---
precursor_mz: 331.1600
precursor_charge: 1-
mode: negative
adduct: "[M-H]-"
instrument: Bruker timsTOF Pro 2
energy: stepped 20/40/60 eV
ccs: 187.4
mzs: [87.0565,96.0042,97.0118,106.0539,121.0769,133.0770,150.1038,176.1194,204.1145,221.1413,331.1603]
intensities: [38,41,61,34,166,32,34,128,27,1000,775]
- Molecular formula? C17H24N4OS
- What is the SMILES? CC(C(=O)NCCc1cccs1)N1CCCC(c2ccn[nH]2)C1
